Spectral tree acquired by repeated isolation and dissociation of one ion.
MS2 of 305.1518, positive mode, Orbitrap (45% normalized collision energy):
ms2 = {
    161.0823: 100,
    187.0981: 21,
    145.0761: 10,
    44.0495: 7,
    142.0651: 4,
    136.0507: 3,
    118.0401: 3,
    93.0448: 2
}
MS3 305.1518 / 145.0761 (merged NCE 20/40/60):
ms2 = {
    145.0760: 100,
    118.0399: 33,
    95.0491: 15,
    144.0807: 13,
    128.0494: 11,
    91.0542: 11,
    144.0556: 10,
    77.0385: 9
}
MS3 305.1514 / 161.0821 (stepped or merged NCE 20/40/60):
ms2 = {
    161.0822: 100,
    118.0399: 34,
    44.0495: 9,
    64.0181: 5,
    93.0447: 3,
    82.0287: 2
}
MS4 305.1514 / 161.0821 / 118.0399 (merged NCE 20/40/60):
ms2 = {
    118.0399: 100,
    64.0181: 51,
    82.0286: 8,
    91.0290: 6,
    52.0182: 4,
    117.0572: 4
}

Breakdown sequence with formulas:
C17H17N6+, minus C8H8N4 gives C9H9N2+
C17H17N6+, minus C9H8N2 gives C8H9N4+, minus C2H5N gives C6H4N3+
adduct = [M+H]+
formula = C17H16N6
smiles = C1CN(c2ccccc2C#N)CCN1c1ncnc2[nH]ccc12
